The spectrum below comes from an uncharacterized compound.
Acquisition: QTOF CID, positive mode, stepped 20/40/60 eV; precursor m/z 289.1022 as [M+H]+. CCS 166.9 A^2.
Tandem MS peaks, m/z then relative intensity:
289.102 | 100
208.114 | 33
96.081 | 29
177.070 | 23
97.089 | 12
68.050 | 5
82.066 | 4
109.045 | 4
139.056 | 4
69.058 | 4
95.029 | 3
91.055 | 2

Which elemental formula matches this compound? C12H17FN2O3S. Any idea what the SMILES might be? NS(=O)(=O)C1CCN(CCOc2ccc(F)cc2)C1.
